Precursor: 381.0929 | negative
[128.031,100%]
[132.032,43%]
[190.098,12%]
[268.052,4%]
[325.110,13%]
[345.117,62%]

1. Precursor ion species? [M+Cl]-
2. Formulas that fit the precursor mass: C22H19ClN2 (-0.5 ppm), C17H16F2N4O2 (-1.8 ppm), C10H13F3N10O (+2.6 ppm), C18H20FN2O2P (-3.3 ppm), C16H23FO5S (-4.4 ppm); 43 CHNOPSFCl formulas within 5 ppm
3. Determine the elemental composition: C17H16F2N4O2
4. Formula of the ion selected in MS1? C17H16ClF2N4O2-
5. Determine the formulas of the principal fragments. 345.117 C17H15F2N4O2-; 325.110 C17H14FN4O2-; 190.098 C10H12N3O-; 128.031 C6H4F2N-
6. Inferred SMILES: CN(C)Cc1noc2ccc(NC(=O)Nc3c(F)cccc3F)cc12
7. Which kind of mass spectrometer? Orbitrap ID-X
8. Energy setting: NCE 20%
